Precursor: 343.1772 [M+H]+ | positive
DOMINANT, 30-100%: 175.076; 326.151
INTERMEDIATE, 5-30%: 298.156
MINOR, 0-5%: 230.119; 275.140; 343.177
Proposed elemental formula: C18H22N4O3
Annotate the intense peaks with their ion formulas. 326.151 C18H20N3O3+; 298.156 C17H20N3O2+; 275.140 C15H19N2O3+; 175.076 C11H11O2+
Report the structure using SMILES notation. CC1(C)Cc2cc(C(=O)NC(C)(Cn3cccn3)C(N)=O)ccc2O1
State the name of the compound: 2-[(2,2-dimethyl-2,3-dihydro-1-benzofuran-5-yl)formamido]-2-methyl-3-(1H-pyrazol-1-yl)propanamide
Which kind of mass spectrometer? Bruker timsTOF Pro 2
Which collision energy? 20 eV
Collision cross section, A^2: 188.0
